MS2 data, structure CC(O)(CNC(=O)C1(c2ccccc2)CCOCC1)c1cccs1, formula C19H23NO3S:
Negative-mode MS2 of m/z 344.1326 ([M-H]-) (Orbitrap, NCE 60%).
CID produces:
> 41.998 3 [CNO-],
> 56.980 2,
> 70.029 9 [C3H4NO-],
> 82.995 100 [C4H3S-],
> 98.024 14 [C4H4NO2-],
> 145.065 2 [C10H9O-],
> 159.081 13 [C11H11O-],
> 161.096 4 [C11H13O-]
